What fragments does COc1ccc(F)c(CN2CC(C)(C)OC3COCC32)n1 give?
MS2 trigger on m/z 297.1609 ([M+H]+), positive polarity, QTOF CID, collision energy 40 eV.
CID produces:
-----
77.0393,0.09
97.0330,0.10
97.0454,0.08
110.0406,0.07
112.0565,0.07
125.0279,0.16
140.0512,1.00
170.1182,0.64
-----
